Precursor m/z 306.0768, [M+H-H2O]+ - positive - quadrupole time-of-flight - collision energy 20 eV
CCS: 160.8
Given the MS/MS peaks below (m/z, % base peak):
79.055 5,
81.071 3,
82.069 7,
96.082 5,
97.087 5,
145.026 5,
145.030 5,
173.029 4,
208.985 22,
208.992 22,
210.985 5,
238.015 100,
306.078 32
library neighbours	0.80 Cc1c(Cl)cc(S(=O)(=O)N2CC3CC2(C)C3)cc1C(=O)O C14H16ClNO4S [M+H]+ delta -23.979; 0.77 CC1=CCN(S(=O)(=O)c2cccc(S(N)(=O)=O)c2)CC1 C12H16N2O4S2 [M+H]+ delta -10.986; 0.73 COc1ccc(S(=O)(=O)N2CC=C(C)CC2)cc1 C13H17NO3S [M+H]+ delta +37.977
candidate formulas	C11H19ClN3O4P (-0.3 ppm), C13H16F3NO3S (-0.7 ppm), C8H20ClF2N5S2 (-4.9 ppm), C19H14FNOS (+6.4 ppm), C13H11F2N5O3 (-9.0 ppm); 69 CHNOPSFCl formulas within 10 ppm
formula	C13H16F3NO3S
smiles	O=S(=O)(NCCC1CCCO1)c1ccc(C(F)(F)F)cc1
name	N-[2-(oxolan-2-yl)ethyl]-4-(trifluoromethyl)benzene-1-sulfonamide
